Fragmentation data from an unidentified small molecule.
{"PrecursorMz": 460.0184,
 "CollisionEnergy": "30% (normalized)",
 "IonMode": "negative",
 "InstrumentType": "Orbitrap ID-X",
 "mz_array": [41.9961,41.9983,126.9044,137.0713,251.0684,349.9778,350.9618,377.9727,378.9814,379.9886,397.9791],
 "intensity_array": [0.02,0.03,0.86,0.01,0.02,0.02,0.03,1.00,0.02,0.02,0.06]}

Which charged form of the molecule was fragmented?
[M-H]-
Molecular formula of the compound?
C16H17FIN3O4
SMILES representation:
c1cc(Nc2c(C(=O)NOCCO)cc(C)c(=O)n2C)c(F)cc1I
